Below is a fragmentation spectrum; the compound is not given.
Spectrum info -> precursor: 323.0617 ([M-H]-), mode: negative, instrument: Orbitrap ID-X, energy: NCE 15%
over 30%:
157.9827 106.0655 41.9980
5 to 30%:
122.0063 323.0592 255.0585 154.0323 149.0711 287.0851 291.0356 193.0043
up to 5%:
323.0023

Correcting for [M-H]-, the parent compound comes out at 323.0617 + 1.0073 = 324.0690 Da.
Accurate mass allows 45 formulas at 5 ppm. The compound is C15H17ClN2O2S (-2.9 ppm, 8 rings plus double bonds).
Working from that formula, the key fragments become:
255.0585 C14H11N2OS-, loss of CH5ClO
157.9827 C6H5ClNS-, loss of C9H11NO2
122.0063 C6H4NS-, loss of C9H12ClNO2
106.0655 C7H8N-, loss of C8H8ClNO2S
41.9980 CNO-, loss of C14H16ClNOS; cyanate
Structural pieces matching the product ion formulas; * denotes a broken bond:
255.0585 *c1ccc(C(*)CNC(=O)Nc2ccccc2C)s1
157.9827 *NCC(*)c1ccc(Cl)s1
106.0655 *Nc1ccccc1C
The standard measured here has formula C15H17ClN2O2S and structure COC(CNC(=O)Nc1ccccc1C)c1ccc(Cl)s1.
